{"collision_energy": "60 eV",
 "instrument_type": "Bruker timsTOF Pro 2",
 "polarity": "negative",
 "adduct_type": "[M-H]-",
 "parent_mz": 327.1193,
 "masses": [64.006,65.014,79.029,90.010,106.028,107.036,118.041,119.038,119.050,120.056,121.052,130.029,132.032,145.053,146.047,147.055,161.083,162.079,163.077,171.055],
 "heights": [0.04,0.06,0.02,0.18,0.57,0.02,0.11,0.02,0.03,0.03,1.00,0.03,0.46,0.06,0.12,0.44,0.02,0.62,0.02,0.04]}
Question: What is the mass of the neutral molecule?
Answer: 328.1259
Question: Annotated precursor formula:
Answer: C13H14F3N6O-
Question: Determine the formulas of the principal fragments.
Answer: 162.079 C7H8N5-, 146.047 C6H4N5-, 118.041 C6H4N3-
Question: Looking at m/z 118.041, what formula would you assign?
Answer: C6H4N3-
Question: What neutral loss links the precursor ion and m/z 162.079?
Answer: C6H6F3NO
Question: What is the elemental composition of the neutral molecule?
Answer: C13H15F3N6O
Question: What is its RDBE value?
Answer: 8
Question: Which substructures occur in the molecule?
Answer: lactam, aniline nitrogen, pyrazole, pyrimidine, trifluoromethyl
Question: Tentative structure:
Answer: C1(=O)CC(Nc2nc(C)nc3c2cnn3C)CN1CC(F)(F)F
